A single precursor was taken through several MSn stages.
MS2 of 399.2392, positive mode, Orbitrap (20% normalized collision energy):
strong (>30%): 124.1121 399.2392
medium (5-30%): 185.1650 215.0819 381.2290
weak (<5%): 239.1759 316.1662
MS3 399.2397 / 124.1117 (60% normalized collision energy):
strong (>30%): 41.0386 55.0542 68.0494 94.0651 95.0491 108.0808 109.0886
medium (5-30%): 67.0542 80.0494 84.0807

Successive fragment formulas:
C22H31N4O3+, minus C14H17N3O3 gives C8H14N+
Adduct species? [M+H]+. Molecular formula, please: C22H30N4O3. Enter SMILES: C1CC(C)(O)CN1C1CCN(C(=O)CCNC(=O)c2cc3ccccc3[nH]2)CC1.
